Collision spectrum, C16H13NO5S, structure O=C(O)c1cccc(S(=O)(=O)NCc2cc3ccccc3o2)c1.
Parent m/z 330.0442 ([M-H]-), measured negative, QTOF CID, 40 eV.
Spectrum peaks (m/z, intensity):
m=117.0352 h=100 <C8H5O->
m=210.0238 h=80 <C9H8NO3S->
m=156.0130 h=65 <C6H6NO2S->
m=146.0612 h=30 <C9H8NO->
m=64.9709 h=28 <HO2S->
m=192.0125 h=23 <C9H6NO2S->
m=141.0018 h=16 <C6H5O2S->
m=63.9633 h=15 <O2S->
m=92.0510 h=10
m=77.0397 h=3 <C6H5->
m=144.0436 h=2 <C9H6NO->
